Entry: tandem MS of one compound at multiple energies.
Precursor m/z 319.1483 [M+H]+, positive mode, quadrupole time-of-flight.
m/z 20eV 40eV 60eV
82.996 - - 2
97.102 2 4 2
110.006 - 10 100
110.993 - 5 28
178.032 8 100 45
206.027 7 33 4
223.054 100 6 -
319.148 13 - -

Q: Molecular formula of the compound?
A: C17H22N2O2S
Q: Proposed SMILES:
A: Cc1oc(-c2ccsc2)nc1CC(=O)NC1(C)CCCCC1
